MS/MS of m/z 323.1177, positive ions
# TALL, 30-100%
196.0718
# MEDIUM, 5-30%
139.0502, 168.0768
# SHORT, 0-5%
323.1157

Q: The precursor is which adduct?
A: [M+H]+
Q: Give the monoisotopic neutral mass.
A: 322.1100
Q: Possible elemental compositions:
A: C14H18N4O3S (+1.4 ppm), C11H22ClF3N2OS (+3.3 ppm), C13H23ClN2O3S (-4.2 ppm); 28 CHNOPSFCl formulas within 5 ppm
Q: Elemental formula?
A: C14H18N4O3S
Q: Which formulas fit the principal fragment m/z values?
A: 196.0718 C8H10N3O3+; 168.0768 C7H10N3O2+; 139.0502 C6H7N2O2+
Q: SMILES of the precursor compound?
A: COc1nn(C)cc1C(=O)NCC(=O)NCCc1cccs1
Q: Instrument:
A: Orbitrap ID-X
Q: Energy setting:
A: 15% (normalized)
